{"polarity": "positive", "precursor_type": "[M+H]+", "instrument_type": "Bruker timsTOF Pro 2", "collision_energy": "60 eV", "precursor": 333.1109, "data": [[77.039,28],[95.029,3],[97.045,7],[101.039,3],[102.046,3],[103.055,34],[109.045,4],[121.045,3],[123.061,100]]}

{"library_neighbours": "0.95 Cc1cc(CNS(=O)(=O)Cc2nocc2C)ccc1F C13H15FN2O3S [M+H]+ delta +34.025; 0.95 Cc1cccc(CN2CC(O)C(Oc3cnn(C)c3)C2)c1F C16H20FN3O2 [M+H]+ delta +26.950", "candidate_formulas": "C14H21FN2O2S2 (+2.3 ppm), C17H12N6O2 (+4.4 ppm), C12H13ClN10 (+6.9 ppm), C14H18F2N2O3S (+9.0 ppm), C12H20F4N2S2 (+9.7 ppm); 78 CHNOPSFCl formulas within 10 ppm", "formula": "C14H21FN2O2S2", "diagnostic_ions": "109.045 = fluorobenzyl, 77.039 = phenyl", "smiles": "Cc1ccc(F)cc1CNCCS(=O)(=O)N1CCSCC1"}
